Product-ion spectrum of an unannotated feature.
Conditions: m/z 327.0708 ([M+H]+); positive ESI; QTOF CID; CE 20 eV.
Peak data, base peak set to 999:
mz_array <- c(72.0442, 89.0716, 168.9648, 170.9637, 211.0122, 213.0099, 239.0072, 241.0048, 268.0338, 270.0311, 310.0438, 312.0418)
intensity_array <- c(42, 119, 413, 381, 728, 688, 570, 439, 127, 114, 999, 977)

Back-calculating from [M+H]+, 327.0708 - 1.0073 yields a neutral mass of 326.0635 Da.
The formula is C14H19BrN2O2 (+1.6 ppm, RDBE 6).
Assign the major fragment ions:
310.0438 C14H17BrNO2+, loss of ammonia (H3N)
268.0338 C12H15BrNO+, loss of C2H5NO
239.0072 C11H12BrO+, loss of C3H8N2O
211.0122 C10H12Br+, loss of C4H8N2O2
168.9648 C7H6Br+, loss of C7H14N2O2
89.0716 C3H9N2O+, loss of C11H11BrO
72.0442 C3H6NO+, loss of C11H14BrNO
Fragment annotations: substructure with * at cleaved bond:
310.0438 *C(=O)CCNC(=O)C(CC)Cc1ccccc1Br
268.0338 *CNC(=O)C(CC)Cc1ccccc1Br
239.0072 *C(=O)C(CC)Cc1ccccc1Br
211.0122 *C(CC)Cc1ccccc1Br
Answer: C14H19BrN2O2, CCC(Cc1ccccc1Br)C(=O)NCCC(N)=O
